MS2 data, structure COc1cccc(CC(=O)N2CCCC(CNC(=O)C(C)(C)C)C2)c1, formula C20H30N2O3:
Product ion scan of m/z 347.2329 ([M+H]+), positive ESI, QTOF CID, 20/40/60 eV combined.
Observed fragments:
{"peak_list": [[347.2338, 100], [263.1763, 8], [246.1493, 25], [199.1816, 30], [181.1706, 7], [121.0654, 17], [115.1234, 3], [98.0971, 17], [96.0814, 2], [91.0547, 3]]}
Collision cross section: 186.2
